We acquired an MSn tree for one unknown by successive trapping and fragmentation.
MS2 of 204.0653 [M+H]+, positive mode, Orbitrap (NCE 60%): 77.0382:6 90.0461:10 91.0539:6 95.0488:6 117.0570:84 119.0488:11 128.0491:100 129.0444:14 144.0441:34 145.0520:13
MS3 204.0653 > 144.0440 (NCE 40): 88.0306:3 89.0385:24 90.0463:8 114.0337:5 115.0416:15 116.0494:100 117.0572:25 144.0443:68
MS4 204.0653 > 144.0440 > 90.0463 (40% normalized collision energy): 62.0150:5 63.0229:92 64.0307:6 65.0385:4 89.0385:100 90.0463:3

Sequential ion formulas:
C11H10NO3+ -(C2H4O2)-> C9H6NO+
Q: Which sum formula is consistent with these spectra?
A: C11H9NO3
Q: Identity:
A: 3-methoxyquinoline-4-carboxylic acid
Q: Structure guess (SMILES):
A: COc1cnc2ccccc2c1C(=O)O
